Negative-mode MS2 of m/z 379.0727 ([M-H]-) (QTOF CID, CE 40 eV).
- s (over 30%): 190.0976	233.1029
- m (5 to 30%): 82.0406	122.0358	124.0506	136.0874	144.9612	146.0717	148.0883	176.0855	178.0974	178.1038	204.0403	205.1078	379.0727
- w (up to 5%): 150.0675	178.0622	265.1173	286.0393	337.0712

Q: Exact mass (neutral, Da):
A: 380.0807
Q: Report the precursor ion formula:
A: C17H17Cl2N4O2-
Q: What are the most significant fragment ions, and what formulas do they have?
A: 233.1029 C11H13N4O2-; 205.1078 C10H13N4O-; 190.0976 C10H12N3O-; 178.0974 C9H12N3O-; 148.0883 C8H10N3-; 146.0717 C8H8N3-; 144.9612 C6H3Cl2-; 124.0506 C5H6N3O-
Q: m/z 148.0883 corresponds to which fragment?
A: C8H10N3-
Q: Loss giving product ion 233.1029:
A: C6H4Cl2
Q: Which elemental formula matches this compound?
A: C17H18Cl2N4O2
Q: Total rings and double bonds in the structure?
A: 10
Q: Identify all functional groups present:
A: amide; benzene ring; piperidine; pyrazole; aryl chloride
Q: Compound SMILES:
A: CC(=O)Nc1c[nH]nc1C1CCCN(C(=O)c2cc(Cl)ccc2Cl)C1
